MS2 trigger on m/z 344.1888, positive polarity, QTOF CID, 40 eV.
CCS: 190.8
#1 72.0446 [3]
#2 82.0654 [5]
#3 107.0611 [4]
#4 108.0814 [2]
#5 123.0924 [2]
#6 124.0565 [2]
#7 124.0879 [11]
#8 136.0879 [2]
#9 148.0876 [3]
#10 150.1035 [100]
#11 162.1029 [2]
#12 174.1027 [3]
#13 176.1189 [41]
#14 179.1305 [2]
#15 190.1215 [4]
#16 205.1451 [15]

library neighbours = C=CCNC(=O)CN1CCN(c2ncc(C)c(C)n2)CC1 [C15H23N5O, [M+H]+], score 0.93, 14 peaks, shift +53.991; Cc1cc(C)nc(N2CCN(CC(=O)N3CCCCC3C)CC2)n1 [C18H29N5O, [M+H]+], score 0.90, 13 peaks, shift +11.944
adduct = [M+H]+
candidate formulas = C18H22FN5O (+2.0 ppm), C10H29N7O2S2 (-2.6 ppm), C17H26FNO5 (+5.9 ppm), C9H26ClN9O3 (-9.3 ppm); 37 CHNOPSFCl formulas within 10 ppm
formula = C18H22FN5O
smiles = Cc1cnc(N2CCN(CC(=O)Nc3ccc(F)cc3)CC2)nc1C
